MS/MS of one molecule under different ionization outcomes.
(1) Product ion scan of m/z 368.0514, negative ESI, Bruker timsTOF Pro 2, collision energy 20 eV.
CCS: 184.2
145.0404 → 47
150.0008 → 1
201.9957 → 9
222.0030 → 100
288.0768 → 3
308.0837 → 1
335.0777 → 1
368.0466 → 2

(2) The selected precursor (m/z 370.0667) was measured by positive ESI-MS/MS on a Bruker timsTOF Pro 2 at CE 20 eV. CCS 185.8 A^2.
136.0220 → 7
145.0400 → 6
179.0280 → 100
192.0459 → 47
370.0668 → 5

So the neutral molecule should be 369.0587 from 368.0514 as [M-H]-, 369.0594 from 370.0667 as [M+H]+.
- MolecularFormula: C18H12FN3O3S
- Which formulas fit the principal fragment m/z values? from the [M-H]- precursor, 222.0030 C10H5FNO2S-; 201.9957 C10H4NO2S-; 145.0404 C8H5N2O-
- Top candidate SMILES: O=C1CC(Sc2nnc(-c3ccccc3)o2)C(=O)N1c1ccccc1F
- Putative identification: 1-(2-fluorophenyl)-3-[(5-phenyl-1,3,4-oxadiazol-2-yl)sulfanyl]pyrrolidine-2,5-dione
